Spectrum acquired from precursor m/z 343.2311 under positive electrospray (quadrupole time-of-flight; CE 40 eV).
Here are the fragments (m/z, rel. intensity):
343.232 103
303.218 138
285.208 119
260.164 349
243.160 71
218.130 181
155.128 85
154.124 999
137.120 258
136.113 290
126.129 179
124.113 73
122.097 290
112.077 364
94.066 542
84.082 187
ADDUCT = [M+H]+
FORMULA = C17H28F2N4O
SMILES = CC(C)Cn1cc(NC(=O)C2CCN(C(C)C)CC2)c(C(F)F)n1
